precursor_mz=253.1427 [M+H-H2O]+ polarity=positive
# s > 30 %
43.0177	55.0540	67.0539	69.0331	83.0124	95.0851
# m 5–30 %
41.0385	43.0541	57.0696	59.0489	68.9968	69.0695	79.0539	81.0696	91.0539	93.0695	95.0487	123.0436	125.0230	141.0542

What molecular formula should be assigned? C14H22O5. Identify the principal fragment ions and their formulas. 95.0851 C7H11+, 83.0124 C4H3O2+, 69.0331 C4H5O+, 67.0539 C5H7+, 55.0540 C4H7+, 43.0541 C3H7+, 43.0177 C2H3O+, 41.0385 C3H5+. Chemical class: Pyranones and derivatives. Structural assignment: Cc1c(O)cc(CC(O)C(C)C(O)C(C)C)oc1=O. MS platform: Orbitrap ID-X. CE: NCE 60.
